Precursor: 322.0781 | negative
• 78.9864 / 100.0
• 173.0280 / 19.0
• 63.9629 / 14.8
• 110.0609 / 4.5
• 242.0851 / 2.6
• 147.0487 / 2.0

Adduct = [M-H]-
Formula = C12H21NO5S2
Precursor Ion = C12H20NO5S2-
Smiles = C1CCC(S(=O)(=O)CC(=O)N2CCC(S(C)(=O)=O)C2)C1
Name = 2-(cyclopentanesulfonyl)-1-(3-methanesulfonylpyrrolidin-1-yl)ethan-1-one
Instrument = Bruker timsTOF Pro 2
Collision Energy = 40 eV
Ccs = 172.6
